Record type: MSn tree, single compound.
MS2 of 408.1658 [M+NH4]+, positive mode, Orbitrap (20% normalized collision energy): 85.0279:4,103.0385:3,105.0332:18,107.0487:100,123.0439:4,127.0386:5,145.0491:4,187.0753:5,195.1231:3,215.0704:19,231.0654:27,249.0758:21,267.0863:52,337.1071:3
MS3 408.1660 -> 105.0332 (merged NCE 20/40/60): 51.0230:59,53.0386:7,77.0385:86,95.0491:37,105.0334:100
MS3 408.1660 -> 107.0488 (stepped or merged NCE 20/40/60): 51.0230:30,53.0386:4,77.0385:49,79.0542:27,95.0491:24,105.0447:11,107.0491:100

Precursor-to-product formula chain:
C20H26NO8+ -(C13H21NO7)-> C7H5O+
C20H26NO8+ -(C13H19NO7)-> C7H7O+
FORMULA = C20H22O8
NP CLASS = Shikimates and Phenylpropanoids / Phenolic acids (C6-C1) / Simple phenolic acids
SMILES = O=C(OCC1OC(Oc2ccccc2CO)C(O)C(O)C1O)c1ccccc1
NAME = Populin
MAIN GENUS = Populus
